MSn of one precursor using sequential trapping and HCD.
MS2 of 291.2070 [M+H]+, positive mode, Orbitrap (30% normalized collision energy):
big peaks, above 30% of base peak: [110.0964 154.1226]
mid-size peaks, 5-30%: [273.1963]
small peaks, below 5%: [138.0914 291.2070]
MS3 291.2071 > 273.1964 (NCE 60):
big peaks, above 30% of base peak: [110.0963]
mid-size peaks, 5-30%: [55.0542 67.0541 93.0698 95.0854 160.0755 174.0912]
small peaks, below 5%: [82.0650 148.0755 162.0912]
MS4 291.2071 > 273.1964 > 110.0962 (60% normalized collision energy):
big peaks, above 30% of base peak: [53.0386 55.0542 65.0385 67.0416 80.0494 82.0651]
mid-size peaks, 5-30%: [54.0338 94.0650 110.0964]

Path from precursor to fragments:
C17H27N2O2+ -(H2O)-> C17H25N2O+ -(C10H13NO)-> C7H12N+
Question: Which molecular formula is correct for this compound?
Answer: C17H26N2O2
Question: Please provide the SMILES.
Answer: CCc1ccc(O)c(NC(=O)CC(C)C2CCCNC2)c1
